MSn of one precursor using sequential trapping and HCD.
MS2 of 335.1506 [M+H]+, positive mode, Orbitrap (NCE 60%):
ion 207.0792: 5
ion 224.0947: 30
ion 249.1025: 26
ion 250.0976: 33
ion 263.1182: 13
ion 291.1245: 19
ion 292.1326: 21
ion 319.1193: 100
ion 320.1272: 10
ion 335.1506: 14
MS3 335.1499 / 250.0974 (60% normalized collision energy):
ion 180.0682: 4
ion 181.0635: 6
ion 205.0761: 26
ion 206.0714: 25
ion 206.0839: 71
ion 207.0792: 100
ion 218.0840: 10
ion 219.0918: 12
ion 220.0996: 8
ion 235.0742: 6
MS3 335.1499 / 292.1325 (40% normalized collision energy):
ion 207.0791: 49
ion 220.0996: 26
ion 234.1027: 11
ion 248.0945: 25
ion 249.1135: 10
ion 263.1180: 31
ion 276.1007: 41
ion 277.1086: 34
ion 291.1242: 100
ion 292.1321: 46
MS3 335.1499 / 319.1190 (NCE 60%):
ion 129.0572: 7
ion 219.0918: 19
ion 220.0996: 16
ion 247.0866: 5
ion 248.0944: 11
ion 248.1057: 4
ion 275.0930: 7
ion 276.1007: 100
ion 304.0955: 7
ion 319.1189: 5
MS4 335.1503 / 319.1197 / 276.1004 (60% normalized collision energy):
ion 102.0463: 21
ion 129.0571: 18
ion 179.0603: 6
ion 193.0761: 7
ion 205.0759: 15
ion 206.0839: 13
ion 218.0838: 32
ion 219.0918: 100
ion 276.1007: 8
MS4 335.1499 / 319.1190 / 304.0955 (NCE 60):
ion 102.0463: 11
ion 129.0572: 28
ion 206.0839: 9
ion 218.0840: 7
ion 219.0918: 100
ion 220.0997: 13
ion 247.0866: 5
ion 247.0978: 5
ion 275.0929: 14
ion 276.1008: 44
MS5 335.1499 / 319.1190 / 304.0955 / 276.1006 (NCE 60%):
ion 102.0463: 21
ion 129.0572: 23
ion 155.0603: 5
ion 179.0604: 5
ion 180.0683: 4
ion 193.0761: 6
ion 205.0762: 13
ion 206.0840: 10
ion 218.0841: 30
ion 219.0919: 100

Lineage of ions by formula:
C19H19N4O2+, minus C4H7NO gives C15H12N3O+
C19H19N4O2+, minus CH4 gives C18H15N4O2+, minus C2H3O gives C16H12N4O+
C19H19N4O2+, minus CH4 gives C18H15N4O2+, minus CH3 gives C17H12N4O2+, minus CO gives C16H12N4O+
- Which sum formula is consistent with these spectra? C19H18N4O2
- Candidate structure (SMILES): [nH]1c(-c2ccc(OC)cc2)nc2ccc(C3=NNC(=O)CC3C)cc12
- Identify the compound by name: pimobendan
